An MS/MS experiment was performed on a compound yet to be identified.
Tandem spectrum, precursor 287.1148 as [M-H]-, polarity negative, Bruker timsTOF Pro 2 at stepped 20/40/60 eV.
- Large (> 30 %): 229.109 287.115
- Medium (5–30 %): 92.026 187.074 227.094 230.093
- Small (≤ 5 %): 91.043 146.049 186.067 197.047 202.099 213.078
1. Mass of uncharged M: 288.1222
2. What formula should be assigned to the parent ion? C14H15N4O3-
3. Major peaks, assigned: 230.093 C12H12N3O2-; 229.109 C12H13N4O-; 227.094 C12H11N4O-
4. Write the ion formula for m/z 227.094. C12H11N4O-
5. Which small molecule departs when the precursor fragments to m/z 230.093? C2H3NO
6. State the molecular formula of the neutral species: C14H16N4O3
7. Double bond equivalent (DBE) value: 9
8. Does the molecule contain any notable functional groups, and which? amide, benzene ring, pyrazole
9. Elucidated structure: CN(C(=O)c1cccc(OCC(N)=O)c1)c1cnn(C)c1
